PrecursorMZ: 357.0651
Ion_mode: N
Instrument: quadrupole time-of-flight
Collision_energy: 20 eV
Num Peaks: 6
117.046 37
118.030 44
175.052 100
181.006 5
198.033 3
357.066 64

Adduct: [M-H]-
Formula: C18H15ClN2O4
Groups: carboxylic acid, amide, nitrile, benzene ring, aryl chloride
Smiles: N#Cc1ccc(OCC(=O)NC(CC(=O)O)c2ccccc2Cl)cc1
Name: 3-(2-chlorophenyl)-3-[2-(4-cyanophenoxy)acetamido]propanoic acid
